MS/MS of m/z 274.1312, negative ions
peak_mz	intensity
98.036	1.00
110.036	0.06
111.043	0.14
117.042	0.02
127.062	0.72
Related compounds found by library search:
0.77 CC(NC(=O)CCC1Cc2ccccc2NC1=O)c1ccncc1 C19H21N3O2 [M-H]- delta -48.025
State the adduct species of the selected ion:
[M-H]-
Exact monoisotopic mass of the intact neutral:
275.1382
Best-fit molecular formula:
C13H17N5O2
Which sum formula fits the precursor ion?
C13H16N5O2-
Structural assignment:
CC(NC(=O)NCc1n[nH]c(=O)n1C)c1ccccc1
Instrument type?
Bruker timsTOF Pro 2
CE:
40 eV
Collision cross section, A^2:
166.9
